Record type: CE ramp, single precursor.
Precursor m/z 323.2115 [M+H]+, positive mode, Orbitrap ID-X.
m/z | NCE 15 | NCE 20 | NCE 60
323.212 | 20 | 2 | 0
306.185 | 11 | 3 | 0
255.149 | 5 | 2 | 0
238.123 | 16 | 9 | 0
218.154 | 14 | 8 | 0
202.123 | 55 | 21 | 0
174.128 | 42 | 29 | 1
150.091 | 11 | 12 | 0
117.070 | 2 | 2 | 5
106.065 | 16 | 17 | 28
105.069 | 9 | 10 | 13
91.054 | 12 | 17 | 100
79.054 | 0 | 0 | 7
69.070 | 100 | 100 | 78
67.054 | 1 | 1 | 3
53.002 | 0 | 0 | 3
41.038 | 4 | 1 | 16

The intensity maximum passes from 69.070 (C5H9+) at low energy to 91.054 (C7H7+) at high energy.
- Fragment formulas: 306.185 C21H24NO+, 238.123 C16H16NO+, 218.154 C14H20NO+, 202.123 C13H16NO+, 174.128 C12H16N+, 150.091 C9H12NO+, 106.065 C7H8N+, 105.069 C8H9+
- Write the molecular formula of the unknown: C21H26N2O
- Best-matching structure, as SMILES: CC(C1CC1)N(Cc1ccccc1)C(=O)CC(N)c1ccccc1
